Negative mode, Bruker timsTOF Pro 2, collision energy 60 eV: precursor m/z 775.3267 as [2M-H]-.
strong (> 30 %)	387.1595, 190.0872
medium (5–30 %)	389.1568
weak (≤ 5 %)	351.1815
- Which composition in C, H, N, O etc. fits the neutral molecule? C20H25ClN4O2
- What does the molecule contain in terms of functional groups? amide, phenol, benzene ring, piperidine, pyrimidine, aryl chloride
- Write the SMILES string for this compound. CC(C)(C)c1ccc(O)c(NC(=O)c2nc(N3CCCCC3)ncc2Cl)c1
- Proposed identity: N-(5-tert-butyl-2-hydroxyphenyl)-5-chloro-2-(piperidin-1-yl)pyrimidine-4-carboxamide
